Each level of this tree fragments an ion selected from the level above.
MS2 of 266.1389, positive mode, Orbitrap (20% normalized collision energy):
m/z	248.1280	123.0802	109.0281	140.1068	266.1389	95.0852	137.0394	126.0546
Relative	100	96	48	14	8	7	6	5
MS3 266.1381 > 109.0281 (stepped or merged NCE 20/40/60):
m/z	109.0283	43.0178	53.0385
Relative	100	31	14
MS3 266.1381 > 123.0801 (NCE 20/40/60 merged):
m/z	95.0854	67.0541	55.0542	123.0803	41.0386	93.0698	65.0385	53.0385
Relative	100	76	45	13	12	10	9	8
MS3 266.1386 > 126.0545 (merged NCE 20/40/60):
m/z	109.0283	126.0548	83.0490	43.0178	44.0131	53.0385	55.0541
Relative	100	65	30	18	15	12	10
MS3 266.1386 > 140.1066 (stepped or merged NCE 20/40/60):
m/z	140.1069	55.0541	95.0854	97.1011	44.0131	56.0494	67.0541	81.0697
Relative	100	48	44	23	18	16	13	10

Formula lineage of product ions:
C14H20NO4+ -(C8H15NO2)-> C6H5O2+
C14H20NO4+ -(C6H9NO3)-> C8H11O+
C14H20NO4+ -(C8H12O2)-> C6H8NO2+
C14H20NO4+ -(C6H6O3)-> C8H14NO+
Question: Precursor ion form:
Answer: [M+H]+
Question: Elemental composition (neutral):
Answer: C14H19NO4
Question: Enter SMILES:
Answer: Cc1occc1C(=O)NC1CCCCCC1C(=O)O
